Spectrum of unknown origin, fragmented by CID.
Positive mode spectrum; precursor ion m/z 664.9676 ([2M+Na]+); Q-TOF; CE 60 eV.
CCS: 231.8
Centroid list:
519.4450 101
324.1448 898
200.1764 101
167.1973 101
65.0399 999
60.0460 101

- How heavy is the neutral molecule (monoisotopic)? 320.9896
- Precursor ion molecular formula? C22H24Cl2N2NaO8S4+
- Product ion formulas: 65.0399 C5H5+
- Write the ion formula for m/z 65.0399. C5H5+
- Suggest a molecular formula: C11H12ClNO4S2
- What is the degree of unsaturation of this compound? 6
- Anyone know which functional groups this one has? methoxy; sulfonamide; furan; thiophene; aryl chloride
- Proposed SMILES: COCC(NS(=O)(=O)c1ccc(Cl)s1)c1ccco1
